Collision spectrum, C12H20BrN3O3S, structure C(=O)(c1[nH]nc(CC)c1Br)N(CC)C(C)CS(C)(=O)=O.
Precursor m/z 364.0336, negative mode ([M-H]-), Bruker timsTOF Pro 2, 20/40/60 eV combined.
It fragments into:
78.919 = 22 <Br->; 78.986 = 5 <CH3O2S->; 117.930 = 13; 172.972 = 32 <C5H6BrN2->; 244.009 = 100 <C8H11BrN3O->; 364.033 = 2 <C12H19BrN3O3S->
